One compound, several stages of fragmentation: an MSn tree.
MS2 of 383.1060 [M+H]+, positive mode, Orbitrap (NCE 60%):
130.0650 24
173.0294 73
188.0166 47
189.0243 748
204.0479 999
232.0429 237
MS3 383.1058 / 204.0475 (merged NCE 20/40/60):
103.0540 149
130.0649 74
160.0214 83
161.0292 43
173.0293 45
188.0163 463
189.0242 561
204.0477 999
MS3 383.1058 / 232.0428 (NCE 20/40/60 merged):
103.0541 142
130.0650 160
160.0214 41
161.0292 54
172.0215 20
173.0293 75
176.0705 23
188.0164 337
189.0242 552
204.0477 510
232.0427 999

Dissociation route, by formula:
C20H19N2O4S+, minus C9H9NO3 gives C11H10NOS+
C20H19N2O4S+, minus C8H9NO2 gives C12H10NO2S+
Formula: C20H18N2O4S
Smiles: COc1cccc2c(SCC(=O)Nc3ccc4c(c3)OCCO4)nccc12
